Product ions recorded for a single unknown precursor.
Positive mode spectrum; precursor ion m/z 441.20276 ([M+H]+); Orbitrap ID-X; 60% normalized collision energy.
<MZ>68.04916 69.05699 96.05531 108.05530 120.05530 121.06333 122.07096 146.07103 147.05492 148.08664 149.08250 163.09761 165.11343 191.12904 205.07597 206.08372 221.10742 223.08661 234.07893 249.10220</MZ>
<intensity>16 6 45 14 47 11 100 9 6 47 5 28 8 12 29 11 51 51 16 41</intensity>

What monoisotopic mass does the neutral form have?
440.1961
Precursor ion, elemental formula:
C25H25N6O2+
Main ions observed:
223.08661 C14H11N2O+; 221.10742 C15H13N2+; 148.08664 C8H10N3+; 122.07096 C6H8N3+; 120.05530 C6H6N3+
Looking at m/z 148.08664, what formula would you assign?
C8H10N3+
The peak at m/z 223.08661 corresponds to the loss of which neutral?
C11H14N4O
Which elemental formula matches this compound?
C25H24N6O2
RDB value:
17
Please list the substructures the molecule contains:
amide; aniline nitrogen; benzene ring; piperazine; pyrimidine
What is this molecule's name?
1-[4-(PYRIMIDIN-2-YL)PIPERAZIN-1-YL]-2-[4-(QUINOXALIN-2-YL)PHENOXY]PROPAN-1-ONE
Proposed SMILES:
c1cccc2ncc(-c3ccc(OC(C)C(=O)N4CCN(c5ncccn5)CC4)cc3)nc12
